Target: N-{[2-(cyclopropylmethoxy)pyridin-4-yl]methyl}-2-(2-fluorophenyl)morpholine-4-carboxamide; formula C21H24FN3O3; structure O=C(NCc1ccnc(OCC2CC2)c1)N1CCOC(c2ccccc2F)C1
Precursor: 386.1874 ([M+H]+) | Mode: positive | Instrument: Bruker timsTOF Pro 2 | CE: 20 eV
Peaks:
HIGH [over 30%]	332.141 [C17H19FN3O3+] 386.188 [C21H25FN3O3+]
MID [5 to 30%]	182.098 [C10H13FNO+]
LOW [up to 5%]	205.098 [C11H13N2O2+]
CCS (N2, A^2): 196.5
